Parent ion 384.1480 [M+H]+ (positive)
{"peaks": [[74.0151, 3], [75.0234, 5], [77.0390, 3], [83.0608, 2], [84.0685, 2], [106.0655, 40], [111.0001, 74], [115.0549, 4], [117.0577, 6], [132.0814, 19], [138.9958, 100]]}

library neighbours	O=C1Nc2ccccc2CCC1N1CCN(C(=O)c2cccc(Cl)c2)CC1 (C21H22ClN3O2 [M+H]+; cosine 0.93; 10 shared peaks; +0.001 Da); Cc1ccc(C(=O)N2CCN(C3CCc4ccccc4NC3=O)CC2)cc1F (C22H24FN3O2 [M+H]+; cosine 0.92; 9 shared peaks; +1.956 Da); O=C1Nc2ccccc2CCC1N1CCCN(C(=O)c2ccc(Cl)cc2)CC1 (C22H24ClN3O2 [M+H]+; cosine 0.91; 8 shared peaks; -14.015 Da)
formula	C21H22ClN3O2
precursor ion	C21H23ClN3O2+
name	3-[4-(4-chlorobenzoyl)piperazin-1-yl]-2,3,4,5-tetrahydro-1H-1-benzazepin-2-one
smiles	Clc1ccc(C(=O)N2CCN(C3CCc4ccccc4NC3=O)CC2)cc1
instrument	Bruker timsTOF Pro 2
collision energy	60 eV
ccs	197.2
